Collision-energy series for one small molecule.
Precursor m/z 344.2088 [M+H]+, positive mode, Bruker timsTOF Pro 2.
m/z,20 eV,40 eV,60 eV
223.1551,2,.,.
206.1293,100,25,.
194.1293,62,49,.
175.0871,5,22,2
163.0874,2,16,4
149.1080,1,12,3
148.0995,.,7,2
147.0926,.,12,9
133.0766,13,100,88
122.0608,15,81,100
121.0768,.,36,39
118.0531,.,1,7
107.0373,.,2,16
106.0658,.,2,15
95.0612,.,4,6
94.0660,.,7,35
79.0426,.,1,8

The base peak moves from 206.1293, C11H16N3O+, at the lowest energy to 122.0608, C7H8NO+, at the highest.
FRAGMENTS: 206.1293 C11H16N3O+; 194.1293 C10H16N3O+; 175.0871 C10H11N2O+; 163.0874 C9H11N2O+; 149.1080 C9H13N2+; 147.0926 C9H11N2+; 133.0766 C8H9N2+; 122.0608 C7H8NO+
FORMULA: C18H25N5O2
SMILES: c1(C(=O)NCC2CCC(=O)N(C)C2c2cnn(C)c2)cc[nH]c1CC
NAME: 2-ethyl-N-{[(2S,3R)-1-methyl-2-(1-methyl-1H-pyrazol-4-yl)-6-oxopiperidin-3-yl]methyl}-1H-pyrrole-3-carboxamide
